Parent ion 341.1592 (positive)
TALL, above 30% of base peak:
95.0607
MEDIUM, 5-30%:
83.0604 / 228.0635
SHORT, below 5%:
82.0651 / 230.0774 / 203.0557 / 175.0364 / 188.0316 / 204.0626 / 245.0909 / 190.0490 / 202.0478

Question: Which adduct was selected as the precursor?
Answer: [M+H]+
Question: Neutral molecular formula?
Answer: C16H19F3N4O
Question: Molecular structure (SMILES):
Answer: FC(F)(F)Oc1cccc(N2CCC(NCc3ccnn3C)C2)c1
Question: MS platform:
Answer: Bruker timsTOF Pro 2
Question: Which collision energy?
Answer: 40 eV
Question: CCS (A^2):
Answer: 166.0
